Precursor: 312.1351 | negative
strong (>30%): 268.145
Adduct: [M-H]-
Candidate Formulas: C17H19N3O3 (-0.8 ppm), C14H23ClF3NO (+1.1 ppm), C8H21FN7O3P (-1.2 ppm), C14H26ClF2NS (-6.0 ppm); 35 CHNOPSFCl formulas within 10 ppm
Formula: C17H19N3O3
Neutral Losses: CO2 (carbon dioxide) to 268.145
Smiles: Cc1cc(C(=O)N2CCC(C(=O)O)(c3ccccc3)CC2)n[nH]1
Instrument: Bruker timsTOF Pro 2
Collision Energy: 20 eV
Ccs: 192.2
